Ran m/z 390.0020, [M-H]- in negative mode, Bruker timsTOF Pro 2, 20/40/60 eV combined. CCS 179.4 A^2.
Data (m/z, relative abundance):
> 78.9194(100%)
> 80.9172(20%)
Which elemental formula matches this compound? C14H18BrNO5S
Total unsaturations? 6
In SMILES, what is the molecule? COC1CN(S(=O)(=O)c2ccc(C(=O)O)c(Br)c2)CCC1C
